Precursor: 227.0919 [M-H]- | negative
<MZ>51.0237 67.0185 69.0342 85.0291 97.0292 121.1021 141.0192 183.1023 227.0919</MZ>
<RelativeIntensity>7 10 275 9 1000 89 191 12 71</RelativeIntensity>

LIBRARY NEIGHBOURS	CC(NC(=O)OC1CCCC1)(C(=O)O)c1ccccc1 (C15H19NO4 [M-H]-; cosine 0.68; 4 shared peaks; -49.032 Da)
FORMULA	C11H16O5
NAME	Aspertamarinoic acid
SMILES	CCCCC(O)C1OC(=O)C(C)=C1C(=O)O
INSTRUMENT	Orbitrap ID-X
COLLISION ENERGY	merged NCE 20/30/60
